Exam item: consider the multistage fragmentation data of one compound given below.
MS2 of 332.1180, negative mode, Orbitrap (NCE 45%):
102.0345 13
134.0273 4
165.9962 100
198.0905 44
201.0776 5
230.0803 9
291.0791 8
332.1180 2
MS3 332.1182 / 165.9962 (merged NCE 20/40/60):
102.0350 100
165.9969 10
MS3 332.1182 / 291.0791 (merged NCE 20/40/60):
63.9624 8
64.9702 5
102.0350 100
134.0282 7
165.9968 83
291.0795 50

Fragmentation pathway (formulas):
C15H18N5O2S-, minus C8H14N4 gives C7H4NO2S-
C15H18N5O2S-, minus C3H5 gives C12H13N5O2S-
Question: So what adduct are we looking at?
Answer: [M-H]-
Question: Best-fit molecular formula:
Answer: C15H19N5O2S
Question: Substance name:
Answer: N-(prop-2-en-1-yl)-5-[3-(pyrrolidine-1-sulfonyl)phenyl]-4H-1,2,4-triazol-3-amine
Question: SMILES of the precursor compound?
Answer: C=CCNc1n[nH]c(-c2cccc(S(=O)(=O)N3CCCC3)c2)n1
